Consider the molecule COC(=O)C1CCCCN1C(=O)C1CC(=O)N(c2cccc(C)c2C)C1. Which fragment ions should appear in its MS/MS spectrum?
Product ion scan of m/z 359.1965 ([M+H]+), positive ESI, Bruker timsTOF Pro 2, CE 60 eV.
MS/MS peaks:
m/z (Th)	Height %	Annotation
77.040	6	C6H5+
79.055	8	C6H7+
84.082	16	C5H10N+
91.055	5	C7H7+
103.055	7	C8H7+
105.071	33	C8H9+
119.074	5	C8H9N+
134.097	100	C9H12N+
144.082	5	C10H10N+
146.061	5	C9H8NO+
CCS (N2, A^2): 186.6
